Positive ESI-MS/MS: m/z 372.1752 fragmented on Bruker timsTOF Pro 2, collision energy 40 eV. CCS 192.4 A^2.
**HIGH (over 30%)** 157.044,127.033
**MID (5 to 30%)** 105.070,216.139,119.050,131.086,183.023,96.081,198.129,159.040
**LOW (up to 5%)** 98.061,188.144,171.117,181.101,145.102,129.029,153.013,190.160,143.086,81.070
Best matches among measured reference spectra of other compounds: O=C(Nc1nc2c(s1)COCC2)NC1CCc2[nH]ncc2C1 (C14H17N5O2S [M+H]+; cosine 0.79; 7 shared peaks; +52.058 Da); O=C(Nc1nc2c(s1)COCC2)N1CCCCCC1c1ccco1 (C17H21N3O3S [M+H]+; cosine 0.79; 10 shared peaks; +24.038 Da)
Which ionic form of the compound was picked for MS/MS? [M+H]+
Formula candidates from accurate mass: C20H25N3O2S (+3.2 ppm), C17H26F5NS (-7.2 ppm), C10H27ClN9O2P (-9.3 ppm); 69 CHNOPSFCl formulas within 10 ppm
From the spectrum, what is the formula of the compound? C20H25N3O2S
What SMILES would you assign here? Cc1cccc(C2CCCCCN2C(=O)Nc2nc3c(s2)COCC3)c1
